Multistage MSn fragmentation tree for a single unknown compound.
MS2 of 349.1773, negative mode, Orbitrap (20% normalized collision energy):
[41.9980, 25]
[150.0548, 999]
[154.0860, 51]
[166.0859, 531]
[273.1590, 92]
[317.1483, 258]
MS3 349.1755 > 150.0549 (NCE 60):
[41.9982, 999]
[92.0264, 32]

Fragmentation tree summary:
C18H25N2O5- -(C10H17NO3)-> C8H8NO2-
adduct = [M-H]-
formula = C18H26N2O5
smiles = COC(=O)C(CC(C)C)NC(=O)CCNC(=O)c1cccc(OC)c1
